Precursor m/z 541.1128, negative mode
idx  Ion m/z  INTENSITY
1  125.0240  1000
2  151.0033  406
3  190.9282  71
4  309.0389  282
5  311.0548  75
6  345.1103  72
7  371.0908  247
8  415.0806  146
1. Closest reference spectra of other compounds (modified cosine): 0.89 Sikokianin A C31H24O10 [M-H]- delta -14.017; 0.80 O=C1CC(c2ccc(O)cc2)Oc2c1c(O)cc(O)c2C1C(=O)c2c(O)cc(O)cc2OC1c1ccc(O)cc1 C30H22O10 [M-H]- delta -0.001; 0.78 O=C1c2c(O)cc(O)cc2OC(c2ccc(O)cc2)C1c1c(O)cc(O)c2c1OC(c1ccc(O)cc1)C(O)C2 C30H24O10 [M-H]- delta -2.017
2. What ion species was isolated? [M-H]-
3. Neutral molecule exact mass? 542.1213
4. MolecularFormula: C30H22O10
5. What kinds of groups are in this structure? ketone; phenol; benzene ring
6. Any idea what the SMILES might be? O=C1c2c(O)cc(O)cc2OC(c2ccc(O)cc2)C1C1C(=O)c2c(O)cc(O)cc2OC1c1ccc(O)cc1
7. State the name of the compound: Chamaejasmine
8. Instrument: Orbitrap ID-X
9. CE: NCE 30%
